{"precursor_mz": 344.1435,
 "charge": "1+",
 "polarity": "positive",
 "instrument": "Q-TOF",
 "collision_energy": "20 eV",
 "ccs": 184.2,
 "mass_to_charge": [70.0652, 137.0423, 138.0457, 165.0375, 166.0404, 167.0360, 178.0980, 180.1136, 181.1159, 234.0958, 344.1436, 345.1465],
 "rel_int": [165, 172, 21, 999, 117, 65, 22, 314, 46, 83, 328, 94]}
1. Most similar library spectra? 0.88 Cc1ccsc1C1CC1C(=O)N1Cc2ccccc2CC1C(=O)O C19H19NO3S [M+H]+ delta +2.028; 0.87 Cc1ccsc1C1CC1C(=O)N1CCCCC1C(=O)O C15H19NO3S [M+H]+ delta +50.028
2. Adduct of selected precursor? [M+H]+
3. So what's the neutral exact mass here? 343.1354
4. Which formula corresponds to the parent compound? C18H21N3O2S
5. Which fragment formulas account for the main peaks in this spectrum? 234.0958 C13H16NOS+; 180.1136 C9H14N3O+; 165.0375 C9H9OS+; 137.0423 C8H9S+; 70.0652 C4H8N+
6. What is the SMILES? Cc1ccc(C2CC2C(=O)N2CCCC2c2noc(C3CC3)n2)s1
7. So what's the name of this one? 5-cyclopropyl-3-{1-[2-(5-methylthiophen-2-yl)cyclopropanecarbonyl]pyrrolidin-2-yl}-1,2,4-oxadiazole
